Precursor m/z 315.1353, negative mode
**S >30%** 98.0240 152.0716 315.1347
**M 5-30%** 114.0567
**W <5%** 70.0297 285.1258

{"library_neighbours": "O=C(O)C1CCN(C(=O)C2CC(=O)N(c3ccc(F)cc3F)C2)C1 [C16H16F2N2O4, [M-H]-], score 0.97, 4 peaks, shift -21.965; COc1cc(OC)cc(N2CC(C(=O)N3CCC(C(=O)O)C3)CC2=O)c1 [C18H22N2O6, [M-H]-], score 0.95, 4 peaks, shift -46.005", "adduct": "[M-H]-", "formula": "C17H20N2O4", "fragments": "285.1258 C16H17N2O3-; 152.0716 C8H10NO2-; 114.0567 C5H8NO2-; 98.0240 C4H4NO2-; 70.0297 C3H4NO-", "smiles": "Cc1ccc(N2CC(C(=O)N3CCC(C(=O)O)C3)CC2=O)cc1", "instrument": "Bruker timsTOF Pro 2", "collision_energy": "20/40/60 eV combined", "ccs": "188.8"}
